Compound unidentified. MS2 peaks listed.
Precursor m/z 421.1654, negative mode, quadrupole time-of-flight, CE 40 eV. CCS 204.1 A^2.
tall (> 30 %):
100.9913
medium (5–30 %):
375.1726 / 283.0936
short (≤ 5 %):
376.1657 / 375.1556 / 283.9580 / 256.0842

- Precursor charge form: [M+HCOO]-
- Identify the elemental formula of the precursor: C20H26ClN4O4-
- Peak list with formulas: 100.9913 C3H2ClN2-
- To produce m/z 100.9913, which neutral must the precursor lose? C17H24N2O4
- Composition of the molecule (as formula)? C19H25ClN4O2
- Tentative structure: CN(CC(=O)NC1CC(Cn2cc(Cl)cn2)CC1O)Cc1ccccc1
